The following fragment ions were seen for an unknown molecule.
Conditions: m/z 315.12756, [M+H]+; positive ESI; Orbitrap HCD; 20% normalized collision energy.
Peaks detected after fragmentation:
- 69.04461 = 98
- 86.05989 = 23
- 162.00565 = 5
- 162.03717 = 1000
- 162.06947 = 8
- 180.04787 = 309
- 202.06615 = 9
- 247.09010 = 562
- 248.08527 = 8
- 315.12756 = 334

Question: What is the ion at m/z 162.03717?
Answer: C9H8NS+
Question: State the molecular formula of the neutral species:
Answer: C16H18N4OS
Question: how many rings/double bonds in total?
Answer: 10
Question: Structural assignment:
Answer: O=C(CC(c1ccsc1)n1cccc1)NCCn1ccnc1
Question: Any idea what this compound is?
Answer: EiM08-39310
